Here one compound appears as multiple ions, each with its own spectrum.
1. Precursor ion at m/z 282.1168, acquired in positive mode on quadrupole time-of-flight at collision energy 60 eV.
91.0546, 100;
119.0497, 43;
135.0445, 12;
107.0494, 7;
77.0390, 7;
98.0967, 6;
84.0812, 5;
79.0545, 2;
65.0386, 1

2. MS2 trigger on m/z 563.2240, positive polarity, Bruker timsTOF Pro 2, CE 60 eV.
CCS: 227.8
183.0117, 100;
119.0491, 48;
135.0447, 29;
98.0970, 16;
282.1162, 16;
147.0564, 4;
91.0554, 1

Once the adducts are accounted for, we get 281.1095 from 282.1168 as [M+H]+, 281.1084 from 563.2240 as [2M+H]+.
formula: C14H19NO3S
fragments: from the [M+H]+ precursor, 119.0497 C8H7O+, 107.0494 C7H7O+, 98.0967 C6H12N+, 91.0546 C7H7+, 77.0390 C6H5+
smiles: N1(S(=O)(=O)c2ccc3c(c2)CCO3)CCCC(C)C1
